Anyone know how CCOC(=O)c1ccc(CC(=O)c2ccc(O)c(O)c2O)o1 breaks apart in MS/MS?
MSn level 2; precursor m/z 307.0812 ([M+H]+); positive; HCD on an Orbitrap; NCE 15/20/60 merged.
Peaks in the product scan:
abundant (> 30 %) at m/z 109.028 [C6H5O2+] 153.018 [C7H5O4+].
less abundant (5–30 %) at m/z 79.018 [C5H3O+] 125.023 [C6H5O3+] 261.040 [C13H9O6+] 279.051 [C13H11O7+].
low abundance (≤ 5 %) at m/z 97.028 [C5H5O2+] 181.050 [C9H9O4+].
